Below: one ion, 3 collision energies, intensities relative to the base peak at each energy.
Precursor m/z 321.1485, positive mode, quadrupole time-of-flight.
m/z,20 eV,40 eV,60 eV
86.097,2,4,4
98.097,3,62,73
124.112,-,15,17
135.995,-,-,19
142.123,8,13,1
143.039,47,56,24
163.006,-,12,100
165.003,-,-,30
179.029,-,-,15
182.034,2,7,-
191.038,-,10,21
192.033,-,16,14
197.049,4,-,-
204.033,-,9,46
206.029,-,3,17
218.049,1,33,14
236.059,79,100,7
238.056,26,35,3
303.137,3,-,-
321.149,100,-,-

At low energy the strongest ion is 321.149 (C16H22ClN4O+), but at high energy 163.006 (C8H4ClN2+) outgrows it.
Question: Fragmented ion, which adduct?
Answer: [M+H]+
Question: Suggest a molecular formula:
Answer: C16H21ClN4O
Question: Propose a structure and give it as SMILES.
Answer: OCC(CN1CCCCC1)Nc1cnc2cc(Cl)ccc2n1
Question: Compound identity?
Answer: 2-[(6-chloroquinoxalin-2-yl)amino]-3-(piperidin-1-yl)propan-1-ol
